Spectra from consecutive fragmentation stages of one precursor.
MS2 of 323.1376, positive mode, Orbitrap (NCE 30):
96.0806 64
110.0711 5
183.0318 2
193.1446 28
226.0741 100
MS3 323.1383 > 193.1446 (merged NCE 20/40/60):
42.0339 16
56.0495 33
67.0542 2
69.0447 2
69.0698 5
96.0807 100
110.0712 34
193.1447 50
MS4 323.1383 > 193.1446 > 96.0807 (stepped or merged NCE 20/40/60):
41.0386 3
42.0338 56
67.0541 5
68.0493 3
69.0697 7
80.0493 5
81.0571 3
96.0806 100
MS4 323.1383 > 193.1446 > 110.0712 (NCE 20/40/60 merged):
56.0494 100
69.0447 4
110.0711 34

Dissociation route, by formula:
C14H20ClN6O+ -(C4H3ClN2O)-> C10H17N4+ -(C4H7N3)-> C6H10N+
C14H20ClN6O+ -(C4H3ClN2O)-> C10H17N4+ -(C5H9N)-> C5H8N3+
Adduct: [M+H]+
Formula: C14H19ClN6O
Smiles: C1CN(Cc2nnc(C)n2C)CCC1Oc1ncc(Cl)cn1
